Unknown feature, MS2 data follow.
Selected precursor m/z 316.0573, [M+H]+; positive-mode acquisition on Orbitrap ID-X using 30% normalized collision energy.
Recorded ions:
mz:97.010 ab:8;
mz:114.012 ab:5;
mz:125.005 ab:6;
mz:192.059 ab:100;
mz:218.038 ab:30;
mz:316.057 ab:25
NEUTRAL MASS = 315.0500
PRECURSOR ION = C15H14N3OS2+
FRAGMENTS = 218.038 C10H8N3OS+; 192.059 C9H10N3S+; 125.005 C6H5OS+; 114.012 C3H4N3S+; 97.010 C5H5S+
FORMULA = C15H13N3OS2
RDBE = 11
GROUPS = amide, benzene ring, thiophene
SMILES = c1(CC(=O)Nc2nnc(Cc3ccccc3)s2)cccs1
